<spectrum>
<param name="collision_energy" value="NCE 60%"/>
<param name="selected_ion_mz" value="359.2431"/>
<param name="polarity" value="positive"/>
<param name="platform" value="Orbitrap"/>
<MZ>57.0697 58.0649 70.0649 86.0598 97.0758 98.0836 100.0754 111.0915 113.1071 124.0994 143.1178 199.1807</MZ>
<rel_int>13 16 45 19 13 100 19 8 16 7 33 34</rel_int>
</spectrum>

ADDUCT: [M+H]+
FORMULA: C20H30N4O2
SMILES: C(O)(CN1CCN(Cc2nc(-c3ccc(C)cc3)no2)CC1)C(C)(C)C
